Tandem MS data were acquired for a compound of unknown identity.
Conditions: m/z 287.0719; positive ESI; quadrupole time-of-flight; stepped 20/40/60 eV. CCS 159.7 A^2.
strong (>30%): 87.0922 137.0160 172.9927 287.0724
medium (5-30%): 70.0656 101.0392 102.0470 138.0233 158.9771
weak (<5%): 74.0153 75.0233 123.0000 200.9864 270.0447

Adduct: [M+H]+
Formula: C13H16Cl2N2O
Groups: amide; primary amine; benzene ring; pyrrolidine; aryl chloride
Smiles: NC1CCN(C(=O)CCc2cccc(Cl)c2Cl)C1
